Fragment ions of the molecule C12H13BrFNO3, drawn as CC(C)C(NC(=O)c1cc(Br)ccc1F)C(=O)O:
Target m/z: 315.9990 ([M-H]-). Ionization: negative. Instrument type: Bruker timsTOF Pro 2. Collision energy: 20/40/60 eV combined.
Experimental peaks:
78.9194  999 = Br-
93.0145  31 = C6H2F-
142.0509  41 = C6H8NO3-
172.9413  222 = C6H3BrF-
192.0834  233 = C11H11FNO-
208.9483  71 = C8H4BrNO-
252.0018  55 = C11H11BrNO-
315.9994  247 = C12H12BrFNO3-
CCS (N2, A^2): 165.6
